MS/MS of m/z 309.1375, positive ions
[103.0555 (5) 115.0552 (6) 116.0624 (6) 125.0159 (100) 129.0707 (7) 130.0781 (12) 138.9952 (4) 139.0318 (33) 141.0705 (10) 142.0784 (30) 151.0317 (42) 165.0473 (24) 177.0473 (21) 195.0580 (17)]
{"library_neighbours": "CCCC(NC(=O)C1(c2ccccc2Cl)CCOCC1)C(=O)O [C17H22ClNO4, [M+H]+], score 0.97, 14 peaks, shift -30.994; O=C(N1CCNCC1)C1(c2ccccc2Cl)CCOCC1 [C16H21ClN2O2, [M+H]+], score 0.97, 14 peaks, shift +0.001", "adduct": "[M+H]+", "formula": "C16H21ClN2O2", "fragments": "195.0580 C11H12ClO+, 177.0473 C11H10Cl+, 165.0473 C10H10Cl+, 151.0317 C9H8Cl+, 142.0784 C11H10+, 139.0318 C8H8Cl+, 130.0781 C10H10+, 125.0159 C7H6Cl+", "smiles": "NC1CCN(C(=O)C2(c3ccccc3Cl)CCOCC2)C1", "instrument": "Bruker timsTOF Pro 2", "collision_energy": "40 eV"}
